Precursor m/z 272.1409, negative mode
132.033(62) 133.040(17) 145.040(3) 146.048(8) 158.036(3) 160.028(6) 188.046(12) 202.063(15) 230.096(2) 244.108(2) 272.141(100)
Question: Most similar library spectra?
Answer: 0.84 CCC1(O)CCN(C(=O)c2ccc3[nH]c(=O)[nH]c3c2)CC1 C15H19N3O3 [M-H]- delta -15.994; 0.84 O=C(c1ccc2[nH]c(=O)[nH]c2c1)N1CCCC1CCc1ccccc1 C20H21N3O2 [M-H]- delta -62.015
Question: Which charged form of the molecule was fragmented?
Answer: [M-H]-
Question: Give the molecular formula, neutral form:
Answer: C15H19N3O2
Question: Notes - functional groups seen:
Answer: amide, benzene ring, imidazole, long alkyl chain
Question: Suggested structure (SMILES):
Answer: O=C(c1ccc2[nH]c(=O)[nH]c2c1)N1CCCCCCC1
Question: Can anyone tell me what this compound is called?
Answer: 5-(azocane-1-carbonyl)-2,3-dihydro-1H-1,3-benzodiazol-2-one
Question: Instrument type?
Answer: Bruker timsTOF Pro 2
Question: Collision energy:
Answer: 40 eV
Question: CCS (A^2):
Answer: 172.2
